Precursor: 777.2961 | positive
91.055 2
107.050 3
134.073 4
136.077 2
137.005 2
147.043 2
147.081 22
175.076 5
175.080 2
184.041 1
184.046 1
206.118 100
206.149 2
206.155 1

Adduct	[2M+H]+
Formula	C20H24N2O4S
Fragments	206.118 C12H16NO2+; 175.076 C11H11O2+; 147.081 C10H11O+
Rdbe	10
Smiles	CCC(NC(=O)c1cc2c(s1)CCOC2)c1ccccc1OCC(=O)NC
Instrument	Bruker timsTOF Pro 2
Collision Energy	60 eV
Ccs	285.2
